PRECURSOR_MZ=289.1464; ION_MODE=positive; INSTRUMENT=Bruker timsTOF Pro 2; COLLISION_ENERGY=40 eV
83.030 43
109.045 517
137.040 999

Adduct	[M+H]+
Candidate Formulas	C14H24O4S (-1.4 ppm), C15H17FN4O (+1.7 ppm), C11H22F2O6 (+2.4 ppm), C18H16N4 (+5.6 ppm), C14H21FO5 (+6.3 ppm); 23 CHNOPSFCl formulas within 10 ppm
Formula	C15H17FN4O
Fragments	137.040 C8H6FO+; 109.045 C7H6F+
Diagnostic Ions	109.045 = fluorobenzyl
Groups	amide; benzene ring; piperidine; aryl fluoride
Smiles	Cc1cc(F)ccc1C(=O)N1CCCCC1c1nc[nH]n1
Name	1-(4-fluoro-2-methylbenzoyl)-2-(1H-1,2,4-triazol-3-yl)piperidine
